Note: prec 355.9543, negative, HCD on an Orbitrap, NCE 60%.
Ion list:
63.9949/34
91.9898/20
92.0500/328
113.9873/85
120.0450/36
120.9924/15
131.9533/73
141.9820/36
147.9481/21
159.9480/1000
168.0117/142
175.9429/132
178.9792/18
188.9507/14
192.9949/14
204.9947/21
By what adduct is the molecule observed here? [M-H]-. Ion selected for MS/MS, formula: C14H8Cl2NO4S-. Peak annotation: 168.0117 C7H6NO2S-, 120.0450 C7H6NO-, 92.0500 C6H6N-. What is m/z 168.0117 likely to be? C7H6NO2S-. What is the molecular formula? C14H9Cl2NO4S. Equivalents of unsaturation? 10. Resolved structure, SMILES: O=C(c1cc(Cl)c(O)c(Cl)c1)N1CS(=O)(=O)c2ccccc21. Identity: Dotinurad.
